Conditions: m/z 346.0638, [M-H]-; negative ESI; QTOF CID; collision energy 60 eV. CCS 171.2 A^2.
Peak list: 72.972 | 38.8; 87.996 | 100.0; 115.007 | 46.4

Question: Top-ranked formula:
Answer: C13H18ClN3O4S
Question: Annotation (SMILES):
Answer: Cn1ncc(Cl)c1S(=O)(=O)N1C(C(=O)O)CC2CCCCC21
